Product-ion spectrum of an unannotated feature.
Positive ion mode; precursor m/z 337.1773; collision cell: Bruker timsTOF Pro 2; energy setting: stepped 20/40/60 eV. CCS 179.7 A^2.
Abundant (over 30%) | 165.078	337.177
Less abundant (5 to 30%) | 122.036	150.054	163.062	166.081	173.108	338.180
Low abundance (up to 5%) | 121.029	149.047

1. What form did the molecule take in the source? [M+H]+
2. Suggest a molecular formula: C18H20N6O
3. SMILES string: CN(C)c1ncc(NC(=O)N2CCc3c(CC#N)cccc3C2)cn1
